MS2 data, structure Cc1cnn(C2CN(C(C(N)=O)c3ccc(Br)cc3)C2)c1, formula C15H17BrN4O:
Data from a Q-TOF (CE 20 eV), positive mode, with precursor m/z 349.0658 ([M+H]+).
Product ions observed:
[133.0526,21%], [183.9768,11%] <C7H7BrN+>, [209.9917,3%] <C9H9BrN+>, [211.9709,24%] <C8H7BrNO+>, [221.9917,31%] <C10H9BrN+>
[249.0026,4%] <C11H10BrN2+>, [249.9868,4%] <C11H9BrNO+>, [267.0133,24%] <C11H12BrN2O+>, [294.0231,3%], [304.0449,26%] <C14H15BrN3+>
[332.0396,3%] <C15H15BrN3O+>, [349.0664,100%] <C15H18BrN4O+>
CCS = 176.8
